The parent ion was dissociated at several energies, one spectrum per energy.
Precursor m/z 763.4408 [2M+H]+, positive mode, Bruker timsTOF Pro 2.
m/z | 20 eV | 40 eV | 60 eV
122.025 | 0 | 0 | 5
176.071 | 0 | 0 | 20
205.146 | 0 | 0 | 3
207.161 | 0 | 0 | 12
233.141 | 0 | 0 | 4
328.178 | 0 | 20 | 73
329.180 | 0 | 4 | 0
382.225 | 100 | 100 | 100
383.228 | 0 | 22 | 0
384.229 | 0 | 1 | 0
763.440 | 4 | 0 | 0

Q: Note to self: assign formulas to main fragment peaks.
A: 382.225 C21H28N5O2+, 328.178 C17H22N5O2+, 207.161 C11H19N4+, 176.071 C10H10NO2+
Q: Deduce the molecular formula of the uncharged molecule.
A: C21H27N5O2
Q: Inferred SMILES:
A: O=C(c1ccc(OCC2CC2)nc1)N1CCC(c2nnc3n2CCCC3)CC1
